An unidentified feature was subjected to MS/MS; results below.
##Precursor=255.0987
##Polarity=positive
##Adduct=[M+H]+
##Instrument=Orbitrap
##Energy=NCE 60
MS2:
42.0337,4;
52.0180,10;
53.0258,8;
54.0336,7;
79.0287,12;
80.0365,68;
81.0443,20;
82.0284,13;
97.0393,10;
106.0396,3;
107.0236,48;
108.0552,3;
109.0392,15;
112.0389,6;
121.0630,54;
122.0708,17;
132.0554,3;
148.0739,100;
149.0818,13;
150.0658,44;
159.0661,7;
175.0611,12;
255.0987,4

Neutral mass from [M+H]+: 255.0987 - 1.0073 = 254.0914 Da.
My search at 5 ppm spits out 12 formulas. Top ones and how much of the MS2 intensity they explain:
C12H10N6O -0.7 ppm, 99%
C12H18N2S2 +1.1 ppm, 29%
C7H10F4N6 +4.4 ppm, 44%
C11H14N2O5 +4.5 ppm, 46%
m/z 149.0818 -> C7H9N4+ (from C12H10N6O); no match within C11H14N2O5.
Fragment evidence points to C12H10N6O; deviation -0.7 ppm, 11 rings plus double bonds.
The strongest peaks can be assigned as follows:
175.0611 C8H7N4O+, loss of C4H4N2
159.0661 C8H7N4+, loss of C4H4N2O
149.0818 C7H9N4+, loss of C5H2N2O
148.0739 C7H8N4+, loss of C5H3N2O
109.0392 C5H5N2O+, loss of C7H6N4
107.0236 C5H3N2O+, loss of C7H8N4
81.0443 C4H5N2+, loss of C8H6N4O
80.0365 C4H4N2+, loss of C8H7N4O
79.0287 C4H3N2+, loss of C8H8N4O
The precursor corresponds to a C12H10N6O species with structure Cc1nc2ccc(NC(=O)c3cncnc3)cn2n1.
Closely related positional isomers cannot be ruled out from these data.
